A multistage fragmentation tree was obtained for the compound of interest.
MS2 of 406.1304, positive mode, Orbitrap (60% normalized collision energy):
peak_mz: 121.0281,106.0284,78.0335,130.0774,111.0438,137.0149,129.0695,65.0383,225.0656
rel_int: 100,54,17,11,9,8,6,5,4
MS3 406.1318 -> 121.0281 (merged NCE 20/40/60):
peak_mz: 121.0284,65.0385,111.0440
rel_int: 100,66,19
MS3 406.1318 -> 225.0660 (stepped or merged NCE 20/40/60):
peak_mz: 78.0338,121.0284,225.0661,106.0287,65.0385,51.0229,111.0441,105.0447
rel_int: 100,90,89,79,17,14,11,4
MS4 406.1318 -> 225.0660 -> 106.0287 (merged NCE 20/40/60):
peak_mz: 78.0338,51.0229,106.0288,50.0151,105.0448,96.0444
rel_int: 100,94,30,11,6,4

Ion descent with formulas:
C23H21ClN3O2+ -(C10H12ClN)-> C13H9N2O2+ -(C7H5NO)-> C6H4NO+
adduct: [M+H]+
formula: C23H20ClN3O2
smiles: C1CC1(CNC(=O)c1ccc(NC(=O)c2ccncc2)cc1)c1ccc(Cl)cc1
